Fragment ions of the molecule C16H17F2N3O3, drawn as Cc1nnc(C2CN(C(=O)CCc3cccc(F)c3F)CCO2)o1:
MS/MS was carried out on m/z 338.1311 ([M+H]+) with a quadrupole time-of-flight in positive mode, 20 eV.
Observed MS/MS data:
Major | 170.0930, 338.1316
Moderate | 212.0883
Minor | 86.0597, 141.0516
Collision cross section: 162.9
